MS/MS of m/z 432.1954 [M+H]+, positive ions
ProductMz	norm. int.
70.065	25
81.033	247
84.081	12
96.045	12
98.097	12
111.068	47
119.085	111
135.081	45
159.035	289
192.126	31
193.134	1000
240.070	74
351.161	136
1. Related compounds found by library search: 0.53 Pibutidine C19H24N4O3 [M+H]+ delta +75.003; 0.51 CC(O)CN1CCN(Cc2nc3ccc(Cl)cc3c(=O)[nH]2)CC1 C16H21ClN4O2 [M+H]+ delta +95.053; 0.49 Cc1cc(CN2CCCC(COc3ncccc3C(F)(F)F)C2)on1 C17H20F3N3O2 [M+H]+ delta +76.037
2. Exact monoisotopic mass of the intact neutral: 431.1879
3. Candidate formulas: C13H31FN7O4PS (+0.3 ppm), C22H29N3O4S (+0.6 ppm), C15H35ClN5O3PS (-1.3 ppm), C23H25N7S (-2.5 ppm), C17H29F4N3O3S (+3.6 ppm); 67 CHNOPSFCl formulas within 5 ppm
4. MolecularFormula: C22H29N3O4S
5. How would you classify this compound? Ethers
6. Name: lafutidine
7. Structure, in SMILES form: O=C(C[S+]([O-])Cc1ccco1)NCC=CCOc1cc(CN2CCCCC2)ccn1
8. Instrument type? Orbitrap ID-X
9. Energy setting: NCE 30
